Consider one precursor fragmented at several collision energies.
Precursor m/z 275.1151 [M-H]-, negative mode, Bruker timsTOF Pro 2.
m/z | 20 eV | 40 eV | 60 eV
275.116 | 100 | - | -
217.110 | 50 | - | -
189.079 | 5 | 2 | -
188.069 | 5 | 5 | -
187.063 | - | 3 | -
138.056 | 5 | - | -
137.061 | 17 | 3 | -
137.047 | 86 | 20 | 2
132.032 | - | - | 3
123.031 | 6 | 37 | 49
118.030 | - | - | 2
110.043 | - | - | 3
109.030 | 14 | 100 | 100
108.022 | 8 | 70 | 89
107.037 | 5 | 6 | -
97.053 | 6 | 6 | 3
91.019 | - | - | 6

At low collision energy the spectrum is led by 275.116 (C13H15N4O3-); at high energy, 109.030 (C6H5O2-) takes over.
FRAGMENTS: 217.110 C11H13N4O-, 137.061 C8H9O2-, 137.047 C5H5N4O-, 123.031 C4H3N4O-, 109.030 C6H5O2-, 108.022 C4H2N3O-
FORMULA: C13H16N4O3
SMILES: CCOc1ccccc1OCC(=O)Nc1n[nH]c(C)n1
